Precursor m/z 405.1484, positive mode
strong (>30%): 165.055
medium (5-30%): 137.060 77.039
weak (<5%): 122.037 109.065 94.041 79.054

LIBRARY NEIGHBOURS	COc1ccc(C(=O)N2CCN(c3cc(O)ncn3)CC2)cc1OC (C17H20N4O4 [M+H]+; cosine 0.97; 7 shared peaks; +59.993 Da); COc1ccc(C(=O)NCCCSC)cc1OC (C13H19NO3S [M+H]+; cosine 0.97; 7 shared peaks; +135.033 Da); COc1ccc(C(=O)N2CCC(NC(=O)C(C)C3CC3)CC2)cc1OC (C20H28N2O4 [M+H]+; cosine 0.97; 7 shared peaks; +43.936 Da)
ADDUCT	[M+H]+
FORMULA	C20H24N2O5S
FRAGMENTS	165.055 C9H9O3+, 137.060 C8H9O2+, 122.037 C7H6O2+, 94.041 C6H6O+, 77.039 C6H5+
GROUPS	amide, methoxy, sulfonamide, benzene ring, piperazine
SMILES	COc1ccc(C(=O)N2CCN(S(=O)(=O)c3ccc(C)cc3)CC2)cc1OC
INSTRUMENT	Bruker timsTOF Pro 2
COLLISION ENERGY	stepped 20/40/60 eV
CCS	198.8
